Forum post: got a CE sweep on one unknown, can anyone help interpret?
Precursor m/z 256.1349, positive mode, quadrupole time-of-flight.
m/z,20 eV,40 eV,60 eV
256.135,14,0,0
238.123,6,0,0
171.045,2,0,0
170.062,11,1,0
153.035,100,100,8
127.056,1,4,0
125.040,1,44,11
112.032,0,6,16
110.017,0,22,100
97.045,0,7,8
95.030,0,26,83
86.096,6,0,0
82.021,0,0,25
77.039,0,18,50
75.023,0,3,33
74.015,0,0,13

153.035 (C8H6FO2+) rules the low-energy spectrum, and 110.017 (C6H3FO+) rules the high-energy one.
Which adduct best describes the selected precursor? [M+H]+. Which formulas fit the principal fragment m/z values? 170.062 C8H9FNO2+; 153.035 C8H6FO2+; 125.040 C7H6FO+; 112.032 C6H5FO+; 110.017 C6H3FO+; 95.030 C6H4F+; 82.021 C5H3F+; 77.039 C6H5+. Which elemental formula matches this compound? C13H18FNO3. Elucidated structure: COc1cccc(C(=O)NC(CO)C(C)C)c1F.
